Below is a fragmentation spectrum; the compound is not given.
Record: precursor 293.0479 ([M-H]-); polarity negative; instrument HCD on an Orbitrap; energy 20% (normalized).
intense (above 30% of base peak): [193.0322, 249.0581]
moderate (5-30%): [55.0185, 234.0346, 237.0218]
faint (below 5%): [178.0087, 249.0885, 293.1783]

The [M-H]- assignment implies a neutral mass of 293.0479 + 1.0073 = 294.0552 Da.
Accurate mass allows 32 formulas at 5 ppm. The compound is C14H14O5S (-3.5 ppm, 8 rings plus double bonds).
Peak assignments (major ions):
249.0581 C13H13O3S-, loss of carbon dioxide (CO2)
237.0218 C11H9O4S-, loss of C3H4O
234.0346 C12H10O3S-, loss of C2H3O2
193.0322 C10H9O2S-, loss of C4H4O3
55.0185 C3H3O-, loss of C11H10O4S
Identity: MSA-2, C14H14O5S, structure COc1cc2cc(C(=O)CCC(=O)O)sc2cc1OC.
